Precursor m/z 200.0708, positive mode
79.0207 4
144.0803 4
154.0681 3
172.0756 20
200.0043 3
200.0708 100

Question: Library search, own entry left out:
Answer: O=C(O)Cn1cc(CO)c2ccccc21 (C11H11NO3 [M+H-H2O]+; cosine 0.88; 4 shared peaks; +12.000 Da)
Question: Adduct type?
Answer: [M+H-2H2O]+
Question: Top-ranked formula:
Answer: C12H13NO4
Question: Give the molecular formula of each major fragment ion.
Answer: 172.0756 C11H10NO+; 144.0803 C10H10N+
Question: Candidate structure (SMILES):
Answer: COc1cccc(N2CC(C(=O)O)CC2=O)c1
Question: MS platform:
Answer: Orbitrap ID-X
Question: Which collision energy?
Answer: NCE 20%
